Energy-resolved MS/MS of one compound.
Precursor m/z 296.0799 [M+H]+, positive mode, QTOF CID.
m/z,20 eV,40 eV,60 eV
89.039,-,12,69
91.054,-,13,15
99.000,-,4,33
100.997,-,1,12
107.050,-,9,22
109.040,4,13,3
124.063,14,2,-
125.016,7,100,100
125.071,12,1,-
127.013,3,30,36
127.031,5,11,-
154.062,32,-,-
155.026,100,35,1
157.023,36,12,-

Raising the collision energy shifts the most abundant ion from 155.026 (C8H8ClO+) to 125.016 (C7H6Cl+).
1. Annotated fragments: 155.026 C8H8ClO+; 154.062 C6H8N3O2+; 127.031 C7H8Cl+; 125.016 C7H6Cl+; 107.050 C7H7O+; 99.000 C5H4Cl+; 91.054 C7H7+; 89.039 C7H5+
2. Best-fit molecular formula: C13H14ClN3O3
3. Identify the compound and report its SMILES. CCc1nonc1NC(=O)COc1ccc(Cl)cc1C
4. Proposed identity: 2-(4-chloro-2-methylphenoxy)-N-(4-ethyl-1,2,5-oxadiazol-3-yl)acetamide
